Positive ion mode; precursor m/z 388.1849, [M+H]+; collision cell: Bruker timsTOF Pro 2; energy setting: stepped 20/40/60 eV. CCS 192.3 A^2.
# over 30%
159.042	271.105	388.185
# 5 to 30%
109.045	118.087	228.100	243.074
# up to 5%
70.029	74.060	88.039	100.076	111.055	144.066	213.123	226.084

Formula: C18H24F3N3O3
Smiles: O=C(NC1CCN(Cc2ccc(C(F)(F)F)cc2)C1)N1CCOC(CO)C1
